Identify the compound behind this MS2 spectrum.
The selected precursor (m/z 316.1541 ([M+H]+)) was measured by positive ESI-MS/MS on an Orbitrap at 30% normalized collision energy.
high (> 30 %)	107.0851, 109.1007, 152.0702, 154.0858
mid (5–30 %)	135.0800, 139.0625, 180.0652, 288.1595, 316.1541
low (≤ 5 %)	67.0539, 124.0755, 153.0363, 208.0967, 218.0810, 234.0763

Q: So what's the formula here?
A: C18H21NO4
Q: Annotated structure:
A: COc1ccc(N2C(=O)C3CC(C)=C(C)CC3C2=O)c(OC)c1
Q: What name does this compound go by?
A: 2-(2,4-dimethoxyphenyl)-5,6-dimethyl-3a,4,7,7a-tetrahydro-1H-isoindole-1,3(2H)-dione
